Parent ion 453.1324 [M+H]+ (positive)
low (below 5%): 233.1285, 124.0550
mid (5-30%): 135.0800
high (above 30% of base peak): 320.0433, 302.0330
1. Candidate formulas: C23H21ClN4O4 (0.0 ppm), C12H28N4O10S2 (+1.0 ppm), C17H13F5N10 (+1.4 ppm), C13H22ClFN10O3S (-4.1 ppm); 156 CHNOPSFCl formulas within 5 ppm
2. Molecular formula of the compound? C23H21ClN4O4
3. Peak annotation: 302.0330 C14H9ClN3O3+, 135.0800 C9H11O+
4. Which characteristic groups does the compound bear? amide, methoxy, benzene ring, pyrimidine, aryl chloride
5. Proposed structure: c1cc(Cl)ccc1-n1c(=O)[nH]c2c(C(=O)NCCc3ccccc3OC)cn(C)c2c1=O
6. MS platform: Orbitrap ID-X
7. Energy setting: NCE 30%
